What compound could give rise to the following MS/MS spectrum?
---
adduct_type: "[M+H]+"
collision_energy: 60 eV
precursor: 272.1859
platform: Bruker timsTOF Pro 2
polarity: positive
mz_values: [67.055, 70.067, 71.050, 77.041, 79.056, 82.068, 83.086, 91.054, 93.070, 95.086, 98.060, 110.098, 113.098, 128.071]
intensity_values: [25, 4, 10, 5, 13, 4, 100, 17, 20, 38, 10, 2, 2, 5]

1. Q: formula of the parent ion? C14H26NO4+
2. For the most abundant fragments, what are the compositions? 95.086 C7H11+, 93.070 C7H9+, 91.054 C7H7+, 83.086 C6H11+, 67.055 C5H7+
3. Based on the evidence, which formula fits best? C14H25NO4
4. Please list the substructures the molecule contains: amide; methoxy; morpholine
5. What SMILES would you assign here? COCC1COCCN1C(=O)C1OCCC1C(C)C
6. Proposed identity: rac-3-(methoxymethyl)-4-[(2R,3R)-3-(propan-2-yl)oxolane-2-carbonyl]morpholine
